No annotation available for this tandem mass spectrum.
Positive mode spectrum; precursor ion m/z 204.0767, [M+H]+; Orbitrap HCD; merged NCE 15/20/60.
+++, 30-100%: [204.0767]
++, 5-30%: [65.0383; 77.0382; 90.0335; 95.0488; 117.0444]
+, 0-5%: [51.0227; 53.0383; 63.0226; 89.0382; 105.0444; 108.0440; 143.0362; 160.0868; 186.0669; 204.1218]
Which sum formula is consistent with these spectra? C10H9N3O2. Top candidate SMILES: Cc1nc(C(=O)O)nn1-c1ccccc1.
